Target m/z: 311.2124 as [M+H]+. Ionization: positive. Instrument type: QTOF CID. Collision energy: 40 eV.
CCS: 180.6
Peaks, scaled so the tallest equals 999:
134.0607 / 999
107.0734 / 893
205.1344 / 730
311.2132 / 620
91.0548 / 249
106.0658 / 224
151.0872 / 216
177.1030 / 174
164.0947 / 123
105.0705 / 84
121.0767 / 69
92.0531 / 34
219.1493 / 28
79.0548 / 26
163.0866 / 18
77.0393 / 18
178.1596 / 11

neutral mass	310.2045
precursor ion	C20H27N2O+
formula	C20H26N2O
smiles	Cc1ccc(CC(=O)NCC(Cc2ccccc2)C(C)C)cn1
